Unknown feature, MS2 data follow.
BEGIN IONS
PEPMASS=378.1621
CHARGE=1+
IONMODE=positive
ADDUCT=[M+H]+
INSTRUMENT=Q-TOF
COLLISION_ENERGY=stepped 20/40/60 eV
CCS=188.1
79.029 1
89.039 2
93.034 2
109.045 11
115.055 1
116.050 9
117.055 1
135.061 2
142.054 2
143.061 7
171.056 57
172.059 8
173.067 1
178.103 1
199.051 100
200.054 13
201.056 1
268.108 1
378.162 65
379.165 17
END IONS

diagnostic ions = 109.045 = fluorobenzyl
formula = C22H20FN3O2
smiles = O=C(c1cccc(Oc2cnccn2)c1)N1CCCC1Cc1cccc(F)c1
name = 2-(3-{2-[(3-fluorophenyl)methyl]pyrrolidine-1-carbonyl}phenoxy)pyrazine
